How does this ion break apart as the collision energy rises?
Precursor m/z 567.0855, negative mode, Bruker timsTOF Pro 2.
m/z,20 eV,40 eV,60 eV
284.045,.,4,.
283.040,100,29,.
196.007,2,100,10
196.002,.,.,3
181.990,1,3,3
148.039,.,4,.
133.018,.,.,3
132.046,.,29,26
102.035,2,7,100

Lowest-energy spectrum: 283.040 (C11H11N2O5S-) on top. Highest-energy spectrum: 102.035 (C7H4N-) on top.
Adduct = [2M-H]-
Formula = C11H12N2O5S
Smiles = COc1cc(C#N)ccc1S(=O)(=O)N(C)CC(=O)O
